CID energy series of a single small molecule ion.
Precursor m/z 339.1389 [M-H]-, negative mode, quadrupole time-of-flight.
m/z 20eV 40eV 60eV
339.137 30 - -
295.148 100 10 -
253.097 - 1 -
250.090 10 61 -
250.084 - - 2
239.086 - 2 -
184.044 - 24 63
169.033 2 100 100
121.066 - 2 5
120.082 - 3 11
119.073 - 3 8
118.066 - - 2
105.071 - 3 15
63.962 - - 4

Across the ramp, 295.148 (C15H23N2O2S-) is the base peak at the low end and 169.033 (C8H9O2S-) at the high end.
Question: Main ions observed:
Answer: 295.148 C15H23N2O2S-, 250.090 C13H16NO2S-, 184.044 C8H10NO2S-, 169.033 C8H9O2S-, 120.082 C8H10N-, 105.071 C8H9-
Question: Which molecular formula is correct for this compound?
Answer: C16H24N2O4S
Question: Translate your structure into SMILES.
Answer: Cc1ccc(S(=O)(=O)N2CC(C(=O)O)CC(N(C)C)C2)cc1C
